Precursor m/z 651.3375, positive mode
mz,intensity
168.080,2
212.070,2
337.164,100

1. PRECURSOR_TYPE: [2M+Na]+
2. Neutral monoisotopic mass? 314.1743
3. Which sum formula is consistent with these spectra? C17H22N4O2
4. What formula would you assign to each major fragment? 337.164 C17H22N4NaO2+
5. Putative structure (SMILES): CC(C)c1nnc(CN2Cc3ccccc3C(C(=O)O)C2)n1C
6. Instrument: Bruker timsTOF Pro 2
7. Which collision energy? 40 eV
8. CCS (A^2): 250.7
